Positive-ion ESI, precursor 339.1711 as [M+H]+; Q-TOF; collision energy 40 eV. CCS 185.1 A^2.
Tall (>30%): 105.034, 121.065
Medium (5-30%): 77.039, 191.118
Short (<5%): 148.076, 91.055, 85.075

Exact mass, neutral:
338.1630
Can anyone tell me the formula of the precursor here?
C20H23N2O3+
What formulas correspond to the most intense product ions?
191.118 C11H15N2O+, 121.065 C8H9O+, 105.034 C7H5O+, 77.039 C6H5+
Which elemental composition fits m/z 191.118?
C11H15N2O+
Mass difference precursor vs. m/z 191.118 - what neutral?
C9H8O2
Fingerprint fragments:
121.065 = methoxybenzyl, 105.034 = benzoyl, 77.039 = phenyl
Formula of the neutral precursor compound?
C20H22N2O3
Rings/DBs:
11
Substructures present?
amide; methoxy; benzene ring; piperazine
What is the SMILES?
C(=O)(Cc1ccc(OC)cc1)N1CCN(C(=O)c2ccccc2)CC1
